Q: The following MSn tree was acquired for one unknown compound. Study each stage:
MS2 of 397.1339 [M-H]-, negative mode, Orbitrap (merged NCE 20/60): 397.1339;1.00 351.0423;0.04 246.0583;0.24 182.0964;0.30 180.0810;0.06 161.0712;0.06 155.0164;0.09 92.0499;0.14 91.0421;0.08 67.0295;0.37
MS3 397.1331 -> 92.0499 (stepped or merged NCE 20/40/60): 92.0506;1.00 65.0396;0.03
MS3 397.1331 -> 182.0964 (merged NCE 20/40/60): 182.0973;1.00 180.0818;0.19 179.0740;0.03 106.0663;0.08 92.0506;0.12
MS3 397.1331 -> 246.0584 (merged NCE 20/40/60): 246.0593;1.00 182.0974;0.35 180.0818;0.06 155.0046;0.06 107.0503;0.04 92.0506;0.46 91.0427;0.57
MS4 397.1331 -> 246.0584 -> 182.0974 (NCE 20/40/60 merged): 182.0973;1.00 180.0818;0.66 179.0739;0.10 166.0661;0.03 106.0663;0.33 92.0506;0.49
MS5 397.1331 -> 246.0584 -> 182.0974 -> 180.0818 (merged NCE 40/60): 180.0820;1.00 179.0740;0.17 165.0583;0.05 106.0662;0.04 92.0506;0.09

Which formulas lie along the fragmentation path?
C20H21N4O3S- -(C14H15N3O3S)-> C6H6N-
C20H21N4O3S- -(C7H9N3O)-> C13H12NO2S-
- Which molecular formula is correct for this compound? C20H22N4O3S
- Enter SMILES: Cc1ccc(S(=O)(=O)Nc2ccccc2C(=O)NCCCn2ccnc2)cc1
- Known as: N-[3-(1H-imidazol-1-yl)propyl]-2-{[(4-methylphenyl)sulfonyl]amino}benzamide
